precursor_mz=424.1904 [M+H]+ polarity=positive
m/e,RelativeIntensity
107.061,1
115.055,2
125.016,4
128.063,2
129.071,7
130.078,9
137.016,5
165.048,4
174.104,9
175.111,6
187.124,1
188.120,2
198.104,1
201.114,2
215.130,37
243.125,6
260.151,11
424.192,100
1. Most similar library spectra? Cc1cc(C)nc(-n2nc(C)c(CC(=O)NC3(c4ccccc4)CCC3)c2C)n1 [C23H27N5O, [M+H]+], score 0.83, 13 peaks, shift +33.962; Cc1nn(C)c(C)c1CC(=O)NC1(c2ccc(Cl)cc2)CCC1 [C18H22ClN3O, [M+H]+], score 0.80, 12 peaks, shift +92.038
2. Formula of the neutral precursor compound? C23H26ClN5O
3. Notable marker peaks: 125.016 = chlorobenzyl
4. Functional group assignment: amide; benzene ring; pyrazole; pyrimidine; aryl chloride
5. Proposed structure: Cc1cc(C)nc(-n2nc(C)c(CC(=O)NCC3(c4ccccc4Cl)CC3)c2C)n1
6. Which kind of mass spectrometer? Bruker timsTOF Pro 2
7. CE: stepped 20/40/60 eV
8. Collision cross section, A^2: 207.1
